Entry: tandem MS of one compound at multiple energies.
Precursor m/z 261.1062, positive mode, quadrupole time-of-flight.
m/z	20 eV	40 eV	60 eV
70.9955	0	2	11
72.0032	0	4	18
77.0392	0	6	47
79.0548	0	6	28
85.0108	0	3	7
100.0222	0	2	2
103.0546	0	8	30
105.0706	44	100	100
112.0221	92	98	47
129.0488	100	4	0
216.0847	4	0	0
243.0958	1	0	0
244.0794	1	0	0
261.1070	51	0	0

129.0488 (C5H9N2S+) rules the low-energy spectrum, and 105.0706 (C8H9+) rules the high-energy one.
Question: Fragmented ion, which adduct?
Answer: [M+H]+
Question: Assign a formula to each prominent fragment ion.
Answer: 129.0488 C5H9N2S+; 112.0221 C5H6NS+; 105.0706 C8H9+; 103.0546 C8H7+; 79.0548 C6H7+; 77.0392 C6H5+
Question: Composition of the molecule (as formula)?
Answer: C14H16N2OS
Question: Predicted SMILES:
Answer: Cc1ccc(CC(=O)NCc2nc(C)cs2)cc1
